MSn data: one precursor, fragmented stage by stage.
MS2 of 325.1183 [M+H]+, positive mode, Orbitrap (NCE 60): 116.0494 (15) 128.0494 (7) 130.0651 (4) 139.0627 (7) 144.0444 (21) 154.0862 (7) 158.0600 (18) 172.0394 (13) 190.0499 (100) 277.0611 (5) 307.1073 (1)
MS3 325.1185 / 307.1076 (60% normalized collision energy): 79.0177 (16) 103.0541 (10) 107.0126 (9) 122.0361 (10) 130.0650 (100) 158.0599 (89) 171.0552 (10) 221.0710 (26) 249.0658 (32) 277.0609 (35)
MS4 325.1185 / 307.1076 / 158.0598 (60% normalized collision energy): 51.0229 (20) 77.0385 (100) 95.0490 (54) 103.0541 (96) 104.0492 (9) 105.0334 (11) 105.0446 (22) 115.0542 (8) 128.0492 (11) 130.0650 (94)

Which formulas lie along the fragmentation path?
C18H17N2O4+, minus H2O gives C18H15N2O3+
Which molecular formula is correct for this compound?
C18H16N2O4
Q: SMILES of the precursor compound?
COc1ccc(NC(=O)c2c[nH]c3ccccc3c2=O)c(OC)c1
